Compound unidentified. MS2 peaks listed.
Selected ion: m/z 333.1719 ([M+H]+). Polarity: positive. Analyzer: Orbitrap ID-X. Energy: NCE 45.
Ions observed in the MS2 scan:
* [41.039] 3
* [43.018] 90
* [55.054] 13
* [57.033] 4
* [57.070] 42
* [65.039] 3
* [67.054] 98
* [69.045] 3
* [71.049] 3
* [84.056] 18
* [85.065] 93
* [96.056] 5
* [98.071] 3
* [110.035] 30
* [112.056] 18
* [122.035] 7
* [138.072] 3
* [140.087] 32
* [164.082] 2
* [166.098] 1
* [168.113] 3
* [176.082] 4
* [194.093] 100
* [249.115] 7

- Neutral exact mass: 332.1649
- Precursor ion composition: C17H22FN4O2+
- Fragment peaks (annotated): 194.093 C9H12N3O2+; 85.065 C5H9O+; 67.054 C5H7+; 57.070 C4H9+; 43.018 C2H3O+
- Fragment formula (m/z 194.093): C9H12N3O2+
- The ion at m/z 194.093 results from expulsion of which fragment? C8H10FN
- Peaks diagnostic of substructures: 57.070 = butyl cation
- What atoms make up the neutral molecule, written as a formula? C17H21FN4O2
- RDBE: 9
- Substructures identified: urea; benzene ring; pyrazole; aryl fluoride
- Annotation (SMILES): CCc1ccc(NC(=O)Nc2cnn(CC3CCCO3)c2)cc1F
